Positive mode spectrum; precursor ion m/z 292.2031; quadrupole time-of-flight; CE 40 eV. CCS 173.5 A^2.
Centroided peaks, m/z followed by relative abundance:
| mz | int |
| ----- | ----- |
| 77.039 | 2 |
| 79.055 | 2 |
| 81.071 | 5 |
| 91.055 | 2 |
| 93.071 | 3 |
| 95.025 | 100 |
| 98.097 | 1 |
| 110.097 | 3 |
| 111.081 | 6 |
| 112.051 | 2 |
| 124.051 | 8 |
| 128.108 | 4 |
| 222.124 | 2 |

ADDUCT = [M+H]+
FORMULA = C16H25N3O2
GROUPS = amide, pyrazole
SMILES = CCC(CC)n1nccc1C(=O)N1CC2(CCOCC2)C1
